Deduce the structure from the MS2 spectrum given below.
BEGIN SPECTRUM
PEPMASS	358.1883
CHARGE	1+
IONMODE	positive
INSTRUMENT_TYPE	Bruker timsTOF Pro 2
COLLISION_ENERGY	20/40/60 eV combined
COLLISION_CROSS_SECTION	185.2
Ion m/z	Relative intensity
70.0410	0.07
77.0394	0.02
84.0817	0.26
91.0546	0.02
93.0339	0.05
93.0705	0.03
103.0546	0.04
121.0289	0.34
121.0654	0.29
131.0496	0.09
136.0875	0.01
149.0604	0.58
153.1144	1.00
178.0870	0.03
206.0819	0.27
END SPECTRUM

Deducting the [M+H]+ adduct from the precursor gives 358.1883 - 1.0073 = 357.1810 Da.
10 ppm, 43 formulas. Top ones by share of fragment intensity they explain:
C15H24FN5O4 -0.6 ppm, 100%
C16H28N3O4P -2.0 ppm, 100%
C18H23N5O3 +2.6 ppm, 100%
C13H24ClN9O +5.0 ppm, 100%
Coverage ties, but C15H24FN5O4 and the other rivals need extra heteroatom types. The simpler C18H23N5O3 is right (+2.6 ppm; RDBE 10).
Can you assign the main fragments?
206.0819 C11H12NO3+, loss of C7H12N4
153.1144 C7H13N4+, loss of C11H11NO3
149.0604 C9H9O2+, loss of C9H15N5O
131.0496 C9H7O+, loss of C9H17N5O2
121.0654 C8H9O+, loss of C10H15N5O2
121.0289 C7H5O2+, loss of C11H19N5O
93.0339 C6H5O+, loss of C12H19N5O2
84.0817 C5H10N+, loss of C13H14N4O3; tetrahydropyridinium (piperidine type)
70.0410 C2H4N3+, loss of C16H20N2O3
For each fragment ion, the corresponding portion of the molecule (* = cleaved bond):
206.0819 *C(=O)CNC(=O)c1ccccc1OCC
153.1144 *N1CCCCC1c1nc[nH]n1
149.0604 *C(=O)c1ccccc1OCC
121.0654 *c1ccccc1OCC
Assigned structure CCOc1ccccc1C(=O)NCC(=O)N1CCCCC1c1nc[nH]n1; molecular formula C18H23N5O3.
Exact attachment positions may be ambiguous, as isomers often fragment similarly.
